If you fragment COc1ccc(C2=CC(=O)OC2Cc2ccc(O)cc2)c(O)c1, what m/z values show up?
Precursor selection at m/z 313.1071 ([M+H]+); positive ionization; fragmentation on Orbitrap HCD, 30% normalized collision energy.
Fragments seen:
ProductMz | 253.0861 | 267.1019 | 107.0491 | 295.0970 | 147.0442 | 236.0835 | 175.0756 | 145.0649
abundance | 100 | 75 | 53 | 45 | 18 | 15 | 14 | 14
ann | C16H13O3+ | C17H15O3+ | C7H7O+ | C18H15O4+ | C9H7O2+ | C16H12O2+ | C11H11O2+ | C10H9O+
